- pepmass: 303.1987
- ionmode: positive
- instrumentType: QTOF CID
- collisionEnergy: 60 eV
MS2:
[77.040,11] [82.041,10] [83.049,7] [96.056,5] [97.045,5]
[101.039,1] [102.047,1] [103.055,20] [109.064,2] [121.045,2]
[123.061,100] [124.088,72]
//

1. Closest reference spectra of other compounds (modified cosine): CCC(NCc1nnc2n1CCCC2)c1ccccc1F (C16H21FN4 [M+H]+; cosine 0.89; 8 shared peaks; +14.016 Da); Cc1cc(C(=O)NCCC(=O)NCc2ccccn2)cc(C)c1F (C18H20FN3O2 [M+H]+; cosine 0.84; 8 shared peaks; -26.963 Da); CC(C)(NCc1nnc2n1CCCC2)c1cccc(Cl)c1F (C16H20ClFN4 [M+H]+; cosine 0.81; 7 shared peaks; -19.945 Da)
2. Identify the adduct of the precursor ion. [M+H]+
3. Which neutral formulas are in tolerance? C14H24F2N4O (-1.3 ppm), C17H23FN4 (+2.5 ppm), C7H21F3N10 (+3.8 ppm); 10 CHNOPSFCl formulas within 10 ppm
4. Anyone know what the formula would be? C17H23FN4
5. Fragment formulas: 124.088 C6H10N3+; 123.061 C8H8F+; 103.055 C8H7+; 97.045 C6H6F+; 96.056 C4H6N3+; 83.049 C3H5N3+; 82.041 C3H4N3+; 77.040 C6H5+
6. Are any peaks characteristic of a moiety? 77.040 = phenyl
7. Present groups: secondary amine, benzene ring, aryl fluoride
8. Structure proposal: Cc1ccc(F)c(CNC(C)(C)c2nnc3n2CCCC3)c1
